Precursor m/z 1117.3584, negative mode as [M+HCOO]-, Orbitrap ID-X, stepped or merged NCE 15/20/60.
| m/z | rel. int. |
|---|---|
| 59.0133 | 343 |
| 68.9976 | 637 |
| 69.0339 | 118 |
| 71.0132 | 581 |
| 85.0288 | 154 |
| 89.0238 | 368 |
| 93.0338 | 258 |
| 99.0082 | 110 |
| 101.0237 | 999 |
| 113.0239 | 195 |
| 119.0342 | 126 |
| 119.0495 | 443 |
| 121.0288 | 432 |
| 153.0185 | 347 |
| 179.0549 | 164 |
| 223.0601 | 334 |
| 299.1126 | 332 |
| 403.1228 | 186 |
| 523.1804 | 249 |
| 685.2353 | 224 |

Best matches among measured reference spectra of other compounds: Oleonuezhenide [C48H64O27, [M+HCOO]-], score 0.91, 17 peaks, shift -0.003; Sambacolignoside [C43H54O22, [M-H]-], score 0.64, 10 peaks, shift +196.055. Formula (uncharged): C48H64O27. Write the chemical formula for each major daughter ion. 523.1804 C25H31O12-; 299.1126 C14H19O7-; 153.0185 C7H5O4-; 101.0237 C4H5O3-; 89.0238 C3H5O3-; 71.0132 C3H3O2-; 68.9976 C3HO2-; 59.0133 C2H3O2-. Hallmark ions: 113.0239 = hexuronic-acid or hexose ring fragment; 59.0133 = acetate or sugar cross-ring ion. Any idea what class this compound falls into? Saccharolipids. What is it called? GI-3. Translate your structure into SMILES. CC=C1C(OC2OC(CO)C(O)C(O)C2O)OC=C(C(=O)OC)C1CC(=O)OCC1OC(OCCc2ccc(OC(=O)CC3C(C(=O)OC)=COC(OC4OC(CO)C(O)C(O)C4O)C3=CC)cc2)C(O)C(O)C1O. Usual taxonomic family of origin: Oleaceae.
